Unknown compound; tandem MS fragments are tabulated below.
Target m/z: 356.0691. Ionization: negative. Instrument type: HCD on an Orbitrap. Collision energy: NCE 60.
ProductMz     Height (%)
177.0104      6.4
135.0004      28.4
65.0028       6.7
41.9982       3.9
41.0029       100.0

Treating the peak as [M-H]- leaves a neutral of 356.0691 + 1.0073 = 357.0764 Da.
Mass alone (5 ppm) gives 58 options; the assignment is C19H16ClNO4, error -1.1 ppm, RDBE 12.
How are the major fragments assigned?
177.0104 C10H6ClO-, loss of C9H9NO3
65.0028 C4HO-, loss of C15H14ClNO3
41.9982 CNO-, loss of C18H15ClO3; cyanate
Which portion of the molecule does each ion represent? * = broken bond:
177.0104 *c1ccc(-c2ccc(Cl)cc2)o1
65.0028 *c1ccc(*)o1
Structure: N(C(=O)c1ccc(-c2ccc(Cl)cc2)o1)c1cc(OC)cc(OC)c1 (C19H16ClNO4).
Superclass/class: Benzene and substituted derivatives / Anilides
